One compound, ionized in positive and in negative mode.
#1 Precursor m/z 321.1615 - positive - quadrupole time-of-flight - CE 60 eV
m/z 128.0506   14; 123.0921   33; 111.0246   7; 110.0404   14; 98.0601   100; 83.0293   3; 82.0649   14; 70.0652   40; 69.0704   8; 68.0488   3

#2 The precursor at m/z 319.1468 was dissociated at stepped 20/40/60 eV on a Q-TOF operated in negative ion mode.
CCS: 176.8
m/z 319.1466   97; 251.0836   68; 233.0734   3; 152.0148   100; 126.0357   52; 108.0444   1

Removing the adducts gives 320.1542 from 321.1615 as [M+H]+; 320.1541 from 319.1468 as [M-H]-.
{"formula": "C17H21FN2O3", "fragments": "from the [M-H]- precursor, 251.0836 C12H12FN2O3-, 233.0734 C12H10FN2O2-, 152.0148 C7H3FNO2-, 126.0357 C6H5FNO-", "smiles": "O=C1CCCC(C(=O)Nc2ccc(F)cc2OC2CCCC2)N1"}
